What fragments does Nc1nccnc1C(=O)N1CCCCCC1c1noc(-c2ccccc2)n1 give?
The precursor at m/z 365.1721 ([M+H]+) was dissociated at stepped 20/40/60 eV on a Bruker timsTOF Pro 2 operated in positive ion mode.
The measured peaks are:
67.0294 (4, C3H3N2+), 77.0388 (6, C6H5+), 94.0402 (30, C4H4N3+), 96.0557 (2, C4H6N3+), 96.0812 (3, C6H10N+), 98.0967 (91, C6H12N+), 105.0339 (14, C7H5O+), 122.0351 (10, C5H4N3O+), 219.1245 (100, C11H15N4O+), 243.1353 (4, C12H15N6+), 244.1194 (3, C12H14N5O+), 244.1437 (4, C14H18N3O+), 347.1617 (3, C19H19N6O+), 365.1728 (20, C19H21N6O2+)
Collision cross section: 185.5
